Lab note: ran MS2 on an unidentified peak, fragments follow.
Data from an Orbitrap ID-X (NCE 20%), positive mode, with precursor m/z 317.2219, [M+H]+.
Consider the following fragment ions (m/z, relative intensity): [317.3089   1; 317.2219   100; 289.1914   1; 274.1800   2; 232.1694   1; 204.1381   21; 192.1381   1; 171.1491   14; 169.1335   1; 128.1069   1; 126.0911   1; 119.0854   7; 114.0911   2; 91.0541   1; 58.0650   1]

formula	C19H28N2O2
smiles	CCC(C(=O)N1CCCN(C2CCOC2)CC1)c1ccccc1
